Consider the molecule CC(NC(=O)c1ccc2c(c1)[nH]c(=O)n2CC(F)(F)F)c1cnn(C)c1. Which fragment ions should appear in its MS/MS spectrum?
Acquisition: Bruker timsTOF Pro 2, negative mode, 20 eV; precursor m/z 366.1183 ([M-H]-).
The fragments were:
mass/charge, int, annotation
298.112, 0.06, 
326.107, 0.03, C16H13FN5O2-
346.112, 1.00, C16H14F2N5O2-
347.120, 0.11, C16H15F2N5O2-
366.118, 0.43, C16H15F3N5O2-
Collision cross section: 190.7
